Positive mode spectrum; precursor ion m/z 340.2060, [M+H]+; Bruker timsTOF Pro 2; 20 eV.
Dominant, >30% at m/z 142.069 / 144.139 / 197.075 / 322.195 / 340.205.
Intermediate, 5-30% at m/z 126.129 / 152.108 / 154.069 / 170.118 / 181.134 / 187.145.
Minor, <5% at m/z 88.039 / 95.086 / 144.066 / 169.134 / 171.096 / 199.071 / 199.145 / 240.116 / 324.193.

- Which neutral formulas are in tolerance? C17H29N3O2S (+2.0 ppm), C12H24F3N7O (-2.1 ppm), C19H30ClNO2 (+6.5 ppm), C14H31Cl2N5 (+9.1 ppm); 28 CHNOPSFCl formulas within 10 ppm
- Empirical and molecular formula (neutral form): C17H29N3O2S
- Give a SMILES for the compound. CC(C)Cc1ncc(CNC(=O)N(C)CC2CCCCC2O)s1
